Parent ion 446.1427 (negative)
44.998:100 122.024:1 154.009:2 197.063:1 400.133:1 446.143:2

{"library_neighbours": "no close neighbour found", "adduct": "[M+HCOO]-", "candidate_formulas": "C17H27N3O4S2 (+0.5 ppm), C14H28NO10P (-1.5 ppm), C14H28FN3O5S2 (-2.4 ppm), C10H24F5N7S2 (-2.4 ppm); 65 CHNOPSFCl formulas within 5 ppm", "formula": "C17H27N3O4S2", "groups": "amide; alcohol; tertiary amine; sulfonamide; piperidine; piperazine; thiophene", "smiles": "c1ccc(C(O)CN2CCN(C(=O)C3CCN(S(C)(=O)=O)CC3)CC2)s1", "instrument": "Orbitrap ID-X", "collision_energy": "NCE 15/20/60 merged"}
